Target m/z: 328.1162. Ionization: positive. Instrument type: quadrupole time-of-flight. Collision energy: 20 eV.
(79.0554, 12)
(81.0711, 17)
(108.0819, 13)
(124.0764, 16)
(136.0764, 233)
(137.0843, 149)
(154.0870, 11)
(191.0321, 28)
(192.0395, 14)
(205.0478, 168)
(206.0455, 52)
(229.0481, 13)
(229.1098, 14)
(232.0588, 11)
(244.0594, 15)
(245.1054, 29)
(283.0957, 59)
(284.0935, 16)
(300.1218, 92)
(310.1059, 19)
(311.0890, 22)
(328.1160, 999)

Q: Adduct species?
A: [M+H]+
Q: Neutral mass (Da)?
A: 327.1082
Q: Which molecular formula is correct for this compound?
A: C16H16F3NO3
Q: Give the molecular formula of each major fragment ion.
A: 300.1218 C15H17F3NO2+; 205.0478 C9H8F3O2+
Q: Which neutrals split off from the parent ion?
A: CO (carbon monoxide) to 300.1218
Q: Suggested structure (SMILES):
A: O(Cc1noc2c1CCCC2)c1ccc(OCC(F)(F)F)cc1
Q: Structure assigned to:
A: 3-{[4-(2,2,2-trifluoroethoxy)phenoxy]methyl}-4,5,6,7-tetrahydro-1,2-benzoxazole
